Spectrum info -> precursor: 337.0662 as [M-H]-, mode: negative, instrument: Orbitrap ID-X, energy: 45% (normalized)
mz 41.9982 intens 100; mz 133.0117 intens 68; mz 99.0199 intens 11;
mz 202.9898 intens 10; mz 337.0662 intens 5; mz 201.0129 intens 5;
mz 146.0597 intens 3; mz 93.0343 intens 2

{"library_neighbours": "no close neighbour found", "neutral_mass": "338.0725", "formula": "C18H14N2O3S", "diagnostic_ions": "41.9982 = cyanate", "smiles": "COC(=O)Nc1nc(-c2ccccc2)c(C(=O)c2ccccc2)s1"}
